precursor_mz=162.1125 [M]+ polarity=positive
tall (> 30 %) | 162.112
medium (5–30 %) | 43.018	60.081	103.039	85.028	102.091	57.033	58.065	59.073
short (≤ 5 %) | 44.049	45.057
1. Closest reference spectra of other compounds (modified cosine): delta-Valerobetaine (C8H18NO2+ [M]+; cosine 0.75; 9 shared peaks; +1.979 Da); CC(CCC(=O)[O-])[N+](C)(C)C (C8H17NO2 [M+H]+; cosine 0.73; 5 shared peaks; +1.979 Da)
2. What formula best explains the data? C7H16NO3+
3. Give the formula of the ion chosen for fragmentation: C7H16NO3+
4. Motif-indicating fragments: 85.028 = acylcarnitine marker; 60.081 = protonated trimethylamine; 58.065 = dimethyliminium
5. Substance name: L-carnitine
6. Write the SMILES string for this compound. C[N+](C)(C)CC(O)CC(=O)O
7. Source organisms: Homo sapiens, Caenorhabditis elegans
8. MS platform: Orbitrap ID-X, MSn scans merged into one pseudo-MS2
9. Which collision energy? stepped or merged NCE 20/40/45/60
